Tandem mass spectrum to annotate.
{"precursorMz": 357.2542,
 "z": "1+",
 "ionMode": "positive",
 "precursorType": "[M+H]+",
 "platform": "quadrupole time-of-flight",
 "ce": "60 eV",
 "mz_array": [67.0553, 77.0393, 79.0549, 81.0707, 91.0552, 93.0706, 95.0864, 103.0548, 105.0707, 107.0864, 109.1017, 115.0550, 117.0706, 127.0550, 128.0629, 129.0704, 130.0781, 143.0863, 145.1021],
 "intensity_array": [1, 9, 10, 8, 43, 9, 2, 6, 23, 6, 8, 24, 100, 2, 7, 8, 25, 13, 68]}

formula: C22H32N2O2
smiles: O=C(NCCC1Cc2ccccc2C1)NC1CCC2(CCOCC2)CC1
